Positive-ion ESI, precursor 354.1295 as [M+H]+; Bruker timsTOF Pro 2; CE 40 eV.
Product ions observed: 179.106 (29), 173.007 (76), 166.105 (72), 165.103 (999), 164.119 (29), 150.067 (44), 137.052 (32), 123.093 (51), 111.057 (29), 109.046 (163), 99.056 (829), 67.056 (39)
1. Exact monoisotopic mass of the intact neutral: 353.1209
2. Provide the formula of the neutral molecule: C16H20FN3O3S
3. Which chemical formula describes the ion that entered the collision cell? C16H21FN3O3S+
4. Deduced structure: Cc1nnc(CC2CCC(NS(=O)(=O)c3ccc(C)c(F)c3)C2)o1
